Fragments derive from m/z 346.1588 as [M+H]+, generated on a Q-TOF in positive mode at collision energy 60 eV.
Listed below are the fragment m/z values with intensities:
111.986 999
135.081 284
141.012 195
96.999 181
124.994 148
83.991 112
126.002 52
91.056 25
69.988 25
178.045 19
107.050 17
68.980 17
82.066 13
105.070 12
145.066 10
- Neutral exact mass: 345.1511
- What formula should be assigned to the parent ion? C18H24N3O2S+
- Which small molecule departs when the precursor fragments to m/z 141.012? C13H19NO
- Based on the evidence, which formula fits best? C18H23N3O2S
- Give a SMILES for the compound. Cc1ccc(C)c(OC2CCN(C(=O)c3csc(CN)n3)CC2)c1
